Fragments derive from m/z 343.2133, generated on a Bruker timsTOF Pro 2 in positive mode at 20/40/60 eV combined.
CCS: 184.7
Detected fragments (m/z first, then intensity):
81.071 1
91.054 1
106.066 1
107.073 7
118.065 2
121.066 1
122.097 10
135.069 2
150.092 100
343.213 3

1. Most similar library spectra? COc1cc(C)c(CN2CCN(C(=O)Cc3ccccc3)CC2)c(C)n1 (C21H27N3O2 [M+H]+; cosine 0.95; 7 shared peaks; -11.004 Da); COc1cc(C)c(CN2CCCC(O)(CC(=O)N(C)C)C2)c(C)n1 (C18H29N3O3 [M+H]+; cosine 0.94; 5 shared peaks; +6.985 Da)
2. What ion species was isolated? [M+H]+
3. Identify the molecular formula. C19H26N4O2
4. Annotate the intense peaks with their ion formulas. 150.092 C9H12NO+, 122.097 C8H12N+, 107.073 C7H9N+
5. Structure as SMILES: COc1cc(C)c(CN2CC3CCCC3(c3nnc(C)o3)C2)c(C)n1
